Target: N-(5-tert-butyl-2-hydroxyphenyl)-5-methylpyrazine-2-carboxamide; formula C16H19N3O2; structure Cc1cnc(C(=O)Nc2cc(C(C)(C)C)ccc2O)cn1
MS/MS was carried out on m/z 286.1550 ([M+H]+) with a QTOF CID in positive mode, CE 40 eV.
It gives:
93.0454; 97 "C5H5N2+" / 120.0556; 2 "C6H6N3+" / 121.0401; 12 "C6H5N2O+" / 184.0878; 4 "C11H10N3+" / 185.0716; 3 / 211.0769; 7 / 212.0825; 100 "C12H10N3O+" / 224.1195; 7 "C14H14N3+" / 238.0982; 24 "C14H12N3O+" / 252.1138; 87 "C15H14N3O+" / 253.1208; 49 "C15H15N3O+" / 268.1455; 47 "C16H18N3O+"
CCS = 172.1
